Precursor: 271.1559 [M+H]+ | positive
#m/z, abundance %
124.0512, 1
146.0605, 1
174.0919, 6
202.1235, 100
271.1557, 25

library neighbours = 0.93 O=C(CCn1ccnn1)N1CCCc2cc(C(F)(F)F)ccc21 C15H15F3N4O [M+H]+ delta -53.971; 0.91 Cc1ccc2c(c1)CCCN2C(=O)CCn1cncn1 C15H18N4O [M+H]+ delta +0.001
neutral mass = 270.1481
formula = C15H18N4O
precursor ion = C15H19N4O+
fragments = 202.1235 C13H16NO+, 174.0919 C11H12NO+
groups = amide, benzene ring
smiles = Cc1cccc2c1N(C(=O)CCn1cncn1)CCC2
instrument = Bruker timsTOF Pro 2
collision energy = 20 eV
ccs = 166.9
